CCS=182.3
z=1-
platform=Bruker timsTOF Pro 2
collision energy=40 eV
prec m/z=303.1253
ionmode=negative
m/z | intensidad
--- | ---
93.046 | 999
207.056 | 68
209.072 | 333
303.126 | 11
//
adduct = [M-H]-
formula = C18H16N4O
fragments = 209.072 C13H9N2O-, 207.056 C13H7N2O-, 93.046 C5H5N2-
smiles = Cc1cc(C(=O)Nc2ccc(Cc3ccncc3)cc2)cnn1
